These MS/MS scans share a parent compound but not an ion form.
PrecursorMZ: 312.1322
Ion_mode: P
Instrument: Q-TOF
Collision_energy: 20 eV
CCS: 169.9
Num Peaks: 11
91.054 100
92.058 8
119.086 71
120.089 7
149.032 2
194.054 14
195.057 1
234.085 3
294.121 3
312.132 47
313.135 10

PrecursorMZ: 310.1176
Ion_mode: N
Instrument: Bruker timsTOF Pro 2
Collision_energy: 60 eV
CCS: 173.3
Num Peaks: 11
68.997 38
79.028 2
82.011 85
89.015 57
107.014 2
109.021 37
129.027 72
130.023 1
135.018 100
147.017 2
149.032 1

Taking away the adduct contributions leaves 311.1249 from 312.1322 as [M+H]+; 311.1249 from 310.1176 as [M-H]-.
FORMULA: C15H16F3N3O
FRAGMENTS: from the [M+H]+ precursor, 294.121 C15H15F3N3+, 194.054 C6H7F3N3O+, 119.086 C9H11+, 91.054 C7H7+
SMILES: C(F)(F)(F)c1ccn(CC(=O)NCC(C)c2ccccc2)n1
NAME: N-(2-phenylpropyl)-2-[3-(trifluoromethyl)-1H-pyrazol-1-yl]acetamide
